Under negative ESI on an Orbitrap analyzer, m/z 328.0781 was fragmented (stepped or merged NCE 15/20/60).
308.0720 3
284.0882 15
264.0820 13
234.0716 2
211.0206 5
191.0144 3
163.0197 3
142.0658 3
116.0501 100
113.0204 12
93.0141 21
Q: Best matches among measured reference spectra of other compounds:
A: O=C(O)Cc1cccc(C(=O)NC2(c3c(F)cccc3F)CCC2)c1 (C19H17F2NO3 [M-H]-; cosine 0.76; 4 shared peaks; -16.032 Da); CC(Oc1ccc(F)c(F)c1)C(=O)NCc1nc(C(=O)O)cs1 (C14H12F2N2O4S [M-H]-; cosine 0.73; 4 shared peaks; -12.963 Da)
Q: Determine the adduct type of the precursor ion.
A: [M-H]-
Q: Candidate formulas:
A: C12H14F2N5O2P (+0.2 ppm), C18H13F2NO3 (-3.0 ppm), C11H18F2NO6P (+4.2 ppm); 32 CHNOPSFCl formulas within 5 ppm
Q: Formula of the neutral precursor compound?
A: C18H13F2NO3
Q: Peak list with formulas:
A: 284.0882 C17H12F2NO-, 116.0501 C8H6N-, 93.0141 C6H2F-
Q: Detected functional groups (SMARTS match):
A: carboxylic acid, ketone, benzene ring, indole, aryl fluoride
Q: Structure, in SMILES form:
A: O=C(CC(C(=O)O)c1c[nH]c2ccccc12)c1ccc(F)cc1F
Q: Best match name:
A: Mitochonic acid 5
